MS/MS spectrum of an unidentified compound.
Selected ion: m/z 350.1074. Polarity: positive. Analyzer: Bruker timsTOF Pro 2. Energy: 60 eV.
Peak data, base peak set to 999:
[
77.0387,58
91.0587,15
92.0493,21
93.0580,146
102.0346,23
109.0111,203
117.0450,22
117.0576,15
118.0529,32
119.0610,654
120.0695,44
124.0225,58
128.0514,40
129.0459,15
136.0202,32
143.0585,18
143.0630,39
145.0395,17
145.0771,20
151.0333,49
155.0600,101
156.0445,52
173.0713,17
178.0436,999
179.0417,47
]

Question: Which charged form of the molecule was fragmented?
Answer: [M+H]+
Question: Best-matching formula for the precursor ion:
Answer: C18H16N5OS+
Question: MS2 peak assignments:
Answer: 178.0436 C8H8N3S+, 156.0445 C10H6NO+, 155.0600 C10H7N2+, 119.0610 C7H7N2+, 118.0529 C7H6N2+, 93.0580 C6H7N+, 77.0387 C6H5+
Question: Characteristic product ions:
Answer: 77.0387 = phenyl
Question: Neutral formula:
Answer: C18H15N5OS
Question: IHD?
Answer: 14
Question: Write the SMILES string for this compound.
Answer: N#Cc1ccccc1NC(=O)CCSc1nncn1-c1ccccc1
